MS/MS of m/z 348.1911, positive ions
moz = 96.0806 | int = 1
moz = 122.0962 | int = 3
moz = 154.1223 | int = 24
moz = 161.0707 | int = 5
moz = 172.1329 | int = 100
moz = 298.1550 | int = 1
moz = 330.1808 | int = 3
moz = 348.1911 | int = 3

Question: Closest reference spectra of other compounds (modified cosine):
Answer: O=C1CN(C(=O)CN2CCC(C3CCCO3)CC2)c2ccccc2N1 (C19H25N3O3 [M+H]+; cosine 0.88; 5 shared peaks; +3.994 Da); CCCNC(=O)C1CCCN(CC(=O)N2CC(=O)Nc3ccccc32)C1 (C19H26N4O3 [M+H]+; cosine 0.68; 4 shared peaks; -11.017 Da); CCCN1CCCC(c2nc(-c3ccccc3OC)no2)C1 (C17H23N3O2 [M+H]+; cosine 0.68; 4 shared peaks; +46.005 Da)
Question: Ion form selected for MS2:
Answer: [M+H]+
Question: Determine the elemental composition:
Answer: C18H25N3O4
Question: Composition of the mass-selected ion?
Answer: C18H26N3O4+
Question: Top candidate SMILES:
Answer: COCC1(O)CCN(C(C)C(=O)N2CC(=O)Nc3ccccc32)CC1
Question: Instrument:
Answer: Orbitrap ID-X
Question: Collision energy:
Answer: 30% (normalized)
